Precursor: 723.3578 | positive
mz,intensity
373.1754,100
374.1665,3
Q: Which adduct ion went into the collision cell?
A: [2M+Na]+
Q: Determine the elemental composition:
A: C19H22N6O
Q: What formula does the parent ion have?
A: C38H44N12NaO2+
Q: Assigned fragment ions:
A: 373.1754 C19H22N6NaO+
Q: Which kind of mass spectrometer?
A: Bruker timsTOF Pro 2
Q: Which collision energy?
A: stepped 20/40/60 eV
